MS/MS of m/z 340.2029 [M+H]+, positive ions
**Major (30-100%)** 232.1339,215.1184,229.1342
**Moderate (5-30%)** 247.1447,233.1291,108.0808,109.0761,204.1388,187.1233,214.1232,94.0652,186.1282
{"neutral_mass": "339.1947", "candidate_formulas": "C14H31Cl2N5 (-0.1 ppm), C13H25N9S (+0.8 ppm), C19H30ClNO2 (-2.6 ppm), C20H25N3O2 (+2.8 ppm), C12H29N5O4S (+4.7 ppm); 15 CHNOPSFCl formulas within 5 ppm", "formula": "C20H25N3O2", "precursor_ion": "C20H26N3O2+", "instrument": "Orbitrap ID-X", "collision_energy": "30% (normalized)"}
